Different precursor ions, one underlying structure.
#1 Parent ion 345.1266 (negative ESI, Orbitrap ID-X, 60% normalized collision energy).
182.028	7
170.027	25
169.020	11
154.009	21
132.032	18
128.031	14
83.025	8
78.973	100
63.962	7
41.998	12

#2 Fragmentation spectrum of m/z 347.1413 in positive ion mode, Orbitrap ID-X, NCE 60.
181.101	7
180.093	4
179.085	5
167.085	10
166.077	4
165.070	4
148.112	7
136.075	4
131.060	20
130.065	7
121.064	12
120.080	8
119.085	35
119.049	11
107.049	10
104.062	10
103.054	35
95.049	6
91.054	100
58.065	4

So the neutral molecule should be 346.1339 from 345.1266 as [M-H]-, 346.1340 from 347.1413 as [M+H]+.
Q: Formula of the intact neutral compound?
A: C18H22N2O3S
Q: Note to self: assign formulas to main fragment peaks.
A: from the [M-H]- precursor, 170.027 C7H8NO2S-; 169.020 C7H7NO2S-; 154.009 C7H6O2S-; 78.973 HNO2S-; 41.998 CNO-
Q: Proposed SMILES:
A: C(CC)(C(=O)NCCc1ccc(S(N)(=O)=O)cc1)c1ccccc1
Q: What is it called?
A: 2-phenyl-N-[2-(4-sulfamoylphenyl)ethyl]butanamide
